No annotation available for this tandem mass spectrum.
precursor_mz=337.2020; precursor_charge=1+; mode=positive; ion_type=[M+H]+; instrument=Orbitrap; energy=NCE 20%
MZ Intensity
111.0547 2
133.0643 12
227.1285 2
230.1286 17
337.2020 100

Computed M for [M+H]+: 337.2020 - 1.0073 = 336.1947
Only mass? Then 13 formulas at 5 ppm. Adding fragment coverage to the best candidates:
C10H22F2N10O +0.3 ppm, 65%
C20H24N4O -0.9 ppm, 100%
C17H25FN4O2 -4.3 ppm, 93%
Selected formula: C20H24N4O (error -0.9 ppm, RDBE 11).
Explained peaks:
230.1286 C13H16N3O+, loss of C7H9N
133.0643 C9H9O+, loss of C11H16N4
Possible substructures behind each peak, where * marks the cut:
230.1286 *C(=O)C1CCN(c2ccc(C3CC3)nn2)CC1
Annotation: Cc1cccc(NC(=O)C2CCN(c3ccc(C4CC4)nn3)CC2)c1, C20H24N4O
